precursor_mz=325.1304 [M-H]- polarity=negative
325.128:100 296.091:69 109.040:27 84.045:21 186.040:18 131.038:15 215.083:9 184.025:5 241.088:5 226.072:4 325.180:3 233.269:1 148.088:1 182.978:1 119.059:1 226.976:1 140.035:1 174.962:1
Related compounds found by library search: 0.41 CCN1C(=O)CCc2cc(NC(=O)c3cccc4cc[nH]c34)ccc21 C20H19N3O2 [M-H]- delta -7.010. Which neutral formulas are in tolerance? C17H18N4O3 (-0.7 ppm), C9H20ClFN8O2 (-1.5 ppm), C10H23FN6OS2 (+5.5 ppm); 45 CHNOPSFCl formulas within 10 ppm. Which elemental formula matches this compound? C17H18N4O3. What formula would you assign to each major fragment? 296.091 C15H12N4O3-, 215.083 C12H11N2O2-, 109.040 C5H5N2O-. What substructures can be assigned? amide, benzene ring, indole. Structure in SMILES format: CCOc1ccc2cc(C(=O)NCc3nnc(C4CC4)o3)[nH]c2c1. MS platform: Bruker timsTOF Pro 2. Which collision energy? stepped 20/40/60 eV. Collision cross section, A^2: 195.1.
